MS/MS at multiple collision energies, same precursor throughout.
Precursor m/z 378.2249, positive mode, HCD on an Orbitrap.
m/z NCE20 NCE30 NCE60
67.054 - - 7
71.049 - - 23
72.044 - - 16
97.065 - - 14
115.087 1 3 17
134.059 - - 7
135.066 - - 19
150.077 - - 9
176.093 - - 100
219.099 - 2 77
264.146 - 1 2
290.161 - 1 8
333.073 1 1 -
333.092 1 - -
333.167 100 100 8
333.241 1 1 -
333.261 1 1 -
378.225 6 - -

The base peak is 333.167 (C15H21N6O3+) when the collision energy is low and 176.093 (C8H10N5+) when it is high.
Adduct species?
[M+H]+
Main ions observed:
333.167 C15H21N6O3+, 219.099 C9H11N6O+, 176.093 C8H10N5+, 135.066 C6H7N4+, 115.087 C5H11N2O+, 97.065 C6H9O+, 72.044 C3H6NO+, 71.049 C4H7O+
Give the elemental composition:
C17H27N7O3
Deduced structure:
c1(N(C)CCNC(=O)N(C)C)ncnc2c1ncn2CC(O)C1CCCO1
